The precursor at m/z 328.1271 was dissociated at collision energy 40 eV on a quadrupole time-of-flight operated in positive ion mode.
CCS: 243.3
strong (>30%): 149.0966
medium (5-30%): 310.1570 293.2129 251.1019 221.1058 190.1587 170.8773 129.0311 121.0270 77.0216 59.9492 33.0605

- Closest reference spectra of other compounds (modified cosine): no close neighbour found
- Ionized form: [M+H]+
- Proposed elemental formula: C15H16F3N3O2
- Product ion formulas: 149.0966 C10H13O+
- Structural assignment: c1cc(OC)c(C(C)NC(=O)c2nc[nH]c2C(F)(F)F)cc1C
